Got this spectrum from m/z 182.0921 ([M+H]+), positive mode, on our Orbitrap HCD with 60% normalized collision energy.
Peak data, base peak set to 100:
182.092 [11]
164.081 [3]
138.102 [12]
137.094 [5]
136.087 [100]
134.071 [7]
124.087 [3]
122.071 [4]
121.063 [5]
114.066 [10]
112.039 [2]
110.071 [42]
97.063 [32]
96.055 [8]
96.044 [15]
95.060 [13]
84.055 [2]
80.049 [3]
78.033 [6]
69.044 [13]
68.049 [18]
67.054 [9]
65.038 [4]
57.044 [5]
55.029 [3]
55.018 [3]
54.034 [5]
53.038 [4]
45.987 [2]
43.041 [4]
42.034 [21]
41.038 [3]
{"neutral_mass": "181.0851", "precursor_ion": "C8H12N3O2+", "fragments": "136.087 C7H10N3+; 110.071 C5H8N3+; 97.063 C4H7N3+", "neutral_losses": "CH2O2 (formic acid (or H2O + CO)) to 136.087", "formula": "C8H11N3O2", "rdbe": "5", "groups": "carboxylic acid", "smiles": "C(=O)(O)C1CCc2nc(C)nn2C1"}
